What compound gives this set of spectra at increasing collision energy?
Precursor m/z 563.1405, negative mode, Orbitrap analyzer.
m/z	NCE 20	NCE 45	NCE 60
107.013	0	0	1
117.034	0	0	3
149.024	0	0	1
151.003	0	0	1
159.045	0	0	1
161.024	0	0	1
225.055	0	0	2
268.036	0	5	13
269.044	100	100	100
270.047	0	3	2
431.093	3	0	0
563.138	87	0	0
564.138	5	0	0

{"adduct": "[M-H]-", "formula": "C26H28O14", "class": "Phenylpropanoids and polyketides > Flavonoids > Flavonoid glycosides", "np_class": "Shikimates and Phenylpropanoids / Flavonoids", "smiles": "O(c1cc(O)c2c(=O)cc(-c3ccc(O)cc3)oc2c1)C1OC(CO)C(O)C(O)C1OC1OCC(O)(CO)C1O", "name": "apiin", "reported_from": "Petroselinum crispum, Linum salsoloides, Limonium axillare, among others"}
